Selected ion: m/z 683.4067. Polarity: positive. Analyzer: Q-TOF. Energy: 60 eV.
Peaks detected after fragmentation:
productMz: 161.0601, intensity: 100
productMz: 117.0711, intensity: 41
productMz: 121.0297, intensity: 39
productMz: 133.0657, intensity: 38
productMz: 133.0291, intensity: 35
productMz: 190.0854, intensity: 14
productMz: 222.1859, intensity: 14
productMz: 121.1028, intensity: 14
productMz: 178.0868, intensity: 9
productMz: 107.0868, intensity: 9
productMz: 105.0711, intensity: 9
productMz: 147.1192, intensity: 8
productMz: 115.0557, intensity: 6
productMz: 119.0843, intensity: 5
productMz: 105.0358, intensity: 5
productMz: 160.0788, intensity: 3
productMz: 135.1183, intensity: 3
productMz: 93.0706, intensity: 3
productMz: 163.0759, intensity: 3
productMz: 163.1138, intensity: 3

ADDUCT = [2M+H]+
PRECURSOR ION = C42H55N2O6+
DIAGNOSTIC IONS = 105.0358 = benzoyl
FORMULA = C21H27NO3
SMILES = O=C(c1ccccc1OC1CC1)N1CC2(CCC2)C1C1CCOCC1
